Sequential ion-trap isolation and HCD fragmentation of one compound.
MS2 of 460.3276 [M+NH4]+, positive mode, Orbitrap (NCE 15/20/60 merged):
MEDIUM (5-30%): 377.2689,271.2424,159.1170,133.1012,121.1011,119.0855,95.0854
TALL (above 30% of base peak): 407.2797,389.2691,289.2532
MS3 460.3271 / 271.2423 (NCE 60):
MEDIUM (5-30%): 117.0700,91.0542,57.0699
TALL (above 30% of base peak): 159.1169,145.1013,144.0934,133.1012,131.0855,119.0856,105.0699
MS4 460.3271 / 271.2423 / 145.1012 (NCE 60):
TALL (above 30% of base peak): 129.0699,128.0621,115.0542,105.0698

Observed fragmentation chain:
C24H46NO7+, minus C4H15NO7 gives C20H31+, minus C9H18 gives C11H13+
1. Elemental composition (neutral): C24H42O7
2. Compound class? Diterpenoids
3. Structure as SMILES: CC(CCOC(=O)CCC(=O)O)CCC1(C)C(C)CCC2(C)C1CC(O)C(O)C2(C)O
